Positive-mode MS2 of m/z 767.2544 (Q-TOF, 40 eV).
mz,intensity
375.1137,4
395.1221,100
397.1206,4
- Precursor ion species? [2M+Na]+
- Provide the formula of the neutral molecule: C17H22F2N2O3S
- Ring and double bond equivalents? 7
